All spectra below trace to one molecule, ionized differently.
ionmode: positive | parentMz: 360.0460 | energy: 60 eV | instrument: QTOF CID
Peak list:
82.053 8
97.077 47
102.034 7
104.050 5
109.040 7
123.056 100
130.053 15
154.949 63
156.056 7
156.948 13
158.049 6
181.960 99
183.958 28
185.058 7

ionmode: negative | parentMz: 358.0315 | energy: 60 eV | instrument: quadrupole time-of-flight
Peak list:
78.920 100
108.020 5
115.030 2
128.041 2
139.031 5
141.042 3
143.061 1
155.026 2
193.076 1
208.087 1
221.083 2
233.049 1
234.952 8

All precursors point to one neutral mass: 359.0387 from 360.0460 as [M+H]+, 359.0388 from 358.0315 as [M-H]-.
Formula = C15H14BrN5O
Fragments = from the [M-H]- precursor, 139.031 C9H3N2-; 108.020 C4H2N3O-; 78.920 Br-
Smiles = Cc1cc(C(=O)Nc2cnn(-c3ccccc3Br)c2)n(C)n1
Name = N-[1-(2-bromophenyl)-1H-pyrazol-4-yl]-1,3-dimethyl-1H-pyrazole-5-carboxamide
